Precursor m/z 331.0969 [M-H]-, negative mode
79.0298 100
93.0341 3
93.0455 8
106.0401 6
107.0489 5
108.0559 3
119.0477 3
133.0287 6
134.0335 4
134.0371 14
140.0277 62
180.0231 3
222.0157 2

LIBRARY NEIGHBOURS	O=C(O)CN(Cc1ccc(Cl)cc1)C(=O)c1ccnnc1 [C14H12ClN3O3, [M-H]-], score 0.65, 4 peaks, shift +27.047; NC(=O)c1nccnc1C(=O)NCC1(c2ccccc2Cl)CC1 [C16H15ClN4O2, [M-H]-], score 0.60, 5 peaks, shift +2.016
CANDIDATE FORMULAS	C16H17ClN4O2 (+0.5 ppm), C15H25O2PS2 (+2.5 ppm), C13H18ClFN4O3 (-2.9 ppm), C12H25ClO6S (-5.6 ppm), C17H12N6O2 (+6.0 ppm); 81 CHNOPSFCl formulas within 10 ppm
FORMULA	C16H17ClN4O2
FRAGMENTS	180.0231 C9H7ClNO-; 140.0277 C7H7ClN-; 106.0401 C5H4N3-; 79.0298 C4H3N2-
SMILES	CCN(CC(=O)Nc1cc(Cl)ccc1C)C(=O)c1cnccn1
INSTRUMENT	Bruker timsTOF Pro 2
COLLISION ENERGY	60 eV
CCS	188.7
